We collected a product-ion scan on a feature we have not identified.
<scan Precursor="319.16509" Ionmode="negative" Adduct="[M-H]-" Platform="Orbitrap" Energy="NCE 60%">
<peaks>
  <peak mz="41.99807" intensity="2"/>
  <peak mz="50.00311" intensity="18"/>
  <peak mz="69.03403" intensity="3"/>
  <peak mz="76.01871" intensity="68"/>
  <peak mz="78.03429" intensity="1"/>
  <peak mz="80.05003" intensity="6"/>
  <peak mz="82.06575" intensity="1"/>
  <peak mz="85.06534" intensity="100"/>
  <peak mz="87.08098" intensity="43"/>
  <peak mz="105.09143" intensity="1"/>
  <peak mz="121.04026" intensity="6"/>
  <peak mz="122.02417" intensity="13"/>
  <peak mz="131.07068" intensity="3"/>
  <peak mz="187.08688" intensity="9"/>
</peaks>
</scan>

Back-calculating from [M-H]-, 319.16509 + 1.0073 yields a neutral mass of 320.1724 Da.
Elemental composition C17H24N2O4 (-3.9 ppm, RDBE 7), picked from 12 formulas within 5 ppm.
Peak-by-peak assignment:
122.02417 C6H4NO2-, loss of C11H19NO2
87.08098 C5H11O-, loss of C12H12N2O3
85.06534 C5H9O-, loss of C12H14N2O3
76.01871 C5H2N-, loss of C12H21NO4
50.00311 C3N-, loss of C14H23NO4
Match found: C17H24N2O4 / CC(C)CCOC1CCN(C(=O)c2ccc(C(=O)O)cn2)CC1
